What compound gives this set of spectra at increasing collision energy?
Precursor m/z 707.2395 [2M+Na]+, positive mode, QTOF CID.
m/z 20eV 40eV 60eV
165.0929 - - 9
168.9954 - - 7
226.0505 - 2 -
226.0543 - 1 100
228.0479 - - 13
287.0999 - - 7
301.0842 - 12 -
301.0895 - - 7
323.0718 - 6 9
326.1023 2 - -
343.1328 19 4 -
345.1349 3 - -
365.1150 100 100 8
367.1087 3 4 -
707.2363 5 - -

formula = C15H22N2O5S
smiles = CC(C)NS(=O)(=O)c1cccc(C(=O)NCC(=O)OC(C)C)c1
name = propan-2-yl 2-({3-[(propan-2-yl)sulfamoyl]phenyl}formamido)acetate
